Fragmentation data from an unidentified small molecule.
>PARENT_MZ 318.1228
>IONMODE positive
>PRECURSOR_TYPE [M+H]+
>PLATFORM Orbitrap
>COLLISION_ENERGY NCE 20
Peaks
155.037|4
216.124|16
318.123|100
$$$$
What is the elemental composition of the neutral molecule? C14H16ClN7. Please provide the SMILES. Cc1nc(N2CC(Cn3cc(Cl)cn3)C2)c2cnn(C)c2n1.
